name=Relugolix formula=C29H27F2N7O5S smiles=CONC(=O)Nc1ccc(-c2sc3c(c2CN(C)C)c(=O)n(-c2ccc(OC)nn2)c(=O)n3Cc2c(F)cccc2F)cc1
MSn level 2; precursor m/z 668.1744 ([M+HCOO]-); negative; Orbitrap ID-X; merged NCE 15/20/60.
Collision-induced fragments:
HIGH [30-100%] at m/z 622.1665 [C29H26F2N7O5S-], 378.0649, 549.1502, 422.1147.
MID [5-30%] at m/z 184.0218, 404.0439, 167.0608, 334.0746.
LOW [0-5%] at m/z 350.0702, 275.0925, 377.0571, 227.0271, 449.1011, 351.0542, 291.0456, 199.0327, 57.9751, 226.0192, 290.0377, 363.0522.
